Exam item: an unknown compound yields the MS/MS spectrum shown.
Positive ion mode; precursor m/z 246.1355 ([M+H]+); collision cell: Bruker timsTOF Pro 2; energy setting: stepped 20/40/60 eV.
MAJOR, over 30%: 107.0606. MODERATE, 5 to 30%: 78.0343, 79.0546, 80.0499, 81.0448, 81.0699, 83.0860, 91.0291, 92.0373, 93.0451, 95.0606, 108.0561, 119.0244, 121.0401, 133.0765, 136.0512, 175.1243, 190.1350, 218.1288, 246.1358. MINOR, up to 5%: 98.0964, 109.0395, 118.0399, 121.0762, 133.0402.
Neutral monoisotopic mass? 245.1277. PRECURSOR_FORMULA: C12H16N5O+. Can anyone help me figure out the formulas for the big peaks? 81.0699 C6H9+, 79.0546 C6H7+, 78.0343 C5H4N+. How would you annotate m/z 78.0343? C5H4N+. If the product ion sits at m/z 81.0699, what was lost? C6H7N5O. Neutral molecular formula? C12H15N5O. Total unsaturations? 8. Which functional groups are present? amide; pyridine. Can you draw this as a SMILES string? O=C(NC1CCCCC1)c1ccc2nnnn2c1.
